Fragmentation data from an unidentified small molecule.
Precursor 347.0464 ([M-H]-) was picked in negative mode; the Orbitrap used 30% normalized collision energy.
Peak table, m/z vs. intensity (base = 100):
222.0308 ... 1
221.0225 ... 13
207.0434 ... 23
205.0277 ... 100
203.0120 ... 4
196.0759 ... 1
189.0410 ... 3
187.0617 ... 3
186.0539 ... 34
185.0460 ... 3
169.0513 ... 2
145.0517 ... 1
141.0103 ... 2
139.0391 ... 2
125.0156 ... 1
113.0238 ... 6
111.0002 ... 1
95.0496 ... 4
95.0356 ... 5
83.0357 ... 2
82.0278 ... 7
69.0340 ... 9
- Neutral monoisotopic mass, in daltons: 348.0545
- What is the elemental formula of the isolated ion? C16H13Cl2N4O-
- Key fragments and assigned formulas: 221.0225 C9H6ClN4O-, 207.0434 C9H8ClN4-, 205.0277 C9H6ClN4-, 186.0539 C9H6N4O-, 82.0278 C2H2N4-
- Suggest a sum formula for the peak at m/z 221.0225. C9H6ClN4O-
- Precursor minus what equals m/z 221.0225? C7H7Cl
- Best-fit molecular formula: C16H14Cl2N4O
- Double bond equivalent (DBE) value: 11
- Which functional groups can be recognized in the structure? aniline nitrogen; benzene ring; aryl chloride
- Enter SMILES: Clc1ccc(OCc2ccccc2Cl)c(CNc2ncn[nH]2)c1
